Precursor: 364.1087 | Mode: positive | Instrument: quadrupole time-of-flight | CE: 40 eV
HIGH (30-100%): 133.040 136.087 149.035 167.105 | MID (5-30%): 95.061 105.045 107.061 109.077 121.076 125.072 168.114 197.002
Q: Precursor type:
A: [M+H]+
Q: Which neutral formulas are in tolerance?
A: C11H16F2N7O3P (-1.7 ppm), C15H17N5O4S (+3.6 ppm), C15H20F2NO5P (-9.1 ppm), C15H14FN5O5 (+9.7 ppm); 109 CHNOPSFCl formulas within 10 ppm
Q: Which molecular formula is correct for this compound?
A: C15H17N5O4S
Q: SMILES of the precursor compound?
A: Cn1cc(C2CN(S(=O)(=O)c3ccc4[nH]c(=O)[nH]c4c3)CCO2)cn1
